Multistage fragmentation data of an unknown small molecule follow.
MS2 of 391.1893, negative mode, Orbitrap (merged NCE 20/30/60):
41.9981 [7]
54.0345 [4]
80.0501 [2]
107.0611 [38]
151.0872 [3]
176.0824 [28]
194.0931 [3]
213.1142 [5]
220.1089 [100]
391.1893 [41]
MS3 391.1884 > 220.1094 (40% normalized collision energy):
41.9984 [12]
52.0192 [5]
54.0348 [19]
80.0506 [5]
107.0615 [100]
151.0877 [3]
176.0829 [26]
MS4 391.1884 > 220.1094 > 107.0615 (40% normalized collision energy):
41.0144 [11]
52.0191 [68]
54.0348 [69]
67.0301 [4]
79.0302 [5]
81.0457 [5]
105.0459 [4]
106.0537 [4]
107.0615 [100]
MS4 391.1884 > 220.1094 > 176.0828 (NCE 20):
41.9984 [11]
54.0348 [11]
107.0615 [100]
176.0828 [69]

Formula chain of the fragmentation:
C21H23N6O2- -(C10H9N3)-> C11H14N3O2- -(C5H7NO2)-> C6H7N2-
C21H23N6O2- -(C10H9N3)-> C11H14N3O2- -(C2H4O)-> C9H10N3O-
Which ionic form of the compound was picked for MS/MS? [M-H]-. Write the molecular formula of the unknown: C21H24N6O2. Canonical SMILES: CC1Cc2c(C(=O)N3CCn4c(Cc5ccccc5)nnc4C3)n[nH]c2C(C)O1.
